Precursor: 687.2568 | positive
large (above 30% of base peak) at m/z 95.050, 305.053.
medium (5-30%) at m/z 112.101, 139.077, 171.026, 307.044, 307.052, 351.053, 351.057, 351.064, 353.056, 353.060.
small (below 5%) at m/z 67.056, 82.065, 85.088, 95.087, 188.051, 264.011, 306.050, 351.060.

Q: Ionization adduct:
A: [2M+H]+
Q: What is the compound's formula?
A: C16H19F2NO5
Q: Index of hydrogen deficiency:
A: 7
Q: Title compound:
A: 3-[(2,6-difluoro-3-methoxyphenyl)formamido]-2-(oxan-4-yl)propanoic acid
Q: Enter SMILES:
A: COc1ccc(F)c(C(=O)NCC(C(=O)O)C2CCOCC2)c1F
Q: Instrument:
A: Bruker timsTOF Pro 2
Q: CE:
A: 60 eV
Q: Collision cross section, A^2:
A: 247.3
